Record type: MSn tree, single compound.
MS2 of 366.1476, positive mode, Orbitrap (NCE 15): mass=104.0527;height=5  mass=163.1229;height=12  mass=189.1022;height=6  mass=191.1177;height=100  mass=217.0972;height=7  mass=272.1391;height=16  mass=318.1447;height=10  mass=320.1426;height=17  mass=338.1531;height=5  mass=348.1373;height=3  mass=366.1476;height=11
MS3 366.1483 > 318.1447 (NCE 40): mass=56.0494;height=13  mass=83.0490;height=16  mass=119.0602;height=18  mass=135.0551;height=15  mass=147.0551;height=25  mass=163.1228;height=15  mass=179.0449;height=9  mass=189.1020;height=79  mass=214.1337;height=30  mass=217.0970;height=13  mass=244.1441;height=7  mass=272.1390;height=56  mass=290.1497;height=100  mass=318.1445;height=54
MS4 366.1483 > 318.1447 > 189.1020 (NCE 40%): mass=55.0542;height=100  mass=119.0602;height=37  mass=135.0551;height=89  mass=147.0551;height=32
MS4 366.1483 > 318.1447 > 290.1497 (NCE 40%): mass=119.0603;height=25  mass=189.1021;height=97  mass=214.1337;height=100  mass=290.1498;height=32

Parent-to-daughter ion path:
C17H24N3O4S+ -(CH4S)-> C16H20N3O4+ -(C5H7NO3)-> C11H13N2O+
C17H24N3O4S+ -(CH4S)-> C16H20N3O4+ -(CO)-> C15H20N3O3+
Adduct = [M+H]+
Formula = C17H23N3O4S
Smiles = c12ccccc1N(C(=O)NC(CCSC)C(=O)O)C(C(C)C)C(=O)N2
